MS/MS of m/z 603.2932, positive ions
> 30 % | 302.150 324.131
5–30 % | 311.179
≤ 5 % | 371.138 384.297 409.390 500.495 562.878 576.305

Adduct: [2M+H]+
Neutral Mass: 301.1426
Formula: C16H19N3O3
Fragments: 302.150 C16H20N3O3+
Instrument: Bruker timsTOF Pro 2
Collision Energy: 20 eV
Ccs: 238.1
